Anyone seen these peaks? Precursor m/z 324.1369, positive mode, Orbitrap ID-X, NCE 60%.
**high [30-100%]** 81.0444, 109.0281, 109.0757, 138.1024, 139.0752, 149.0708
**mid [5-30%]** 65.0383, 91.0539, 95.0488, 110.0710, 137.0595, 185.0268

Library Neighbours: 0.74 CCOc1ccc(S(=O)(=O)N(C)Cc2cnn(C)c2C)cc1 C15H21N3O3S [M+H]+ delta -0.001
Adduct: [M+H]+
Formula: C15H21N3O3S
Fragments: 138.1024 C7H12N3+, 109.0757 C6H9N2+, 81.0444 C4H5N2+
Rdbe: 7
Name: 4-ethoxy-N-[(1-ethyl-1H-pyrazol-4-yl)methyl]-N-methylbenzenesulfonamide
Smiles: CCOc1ccc(S(=O)(=O)N(C)Cc2cnn(CC)c2)cc1
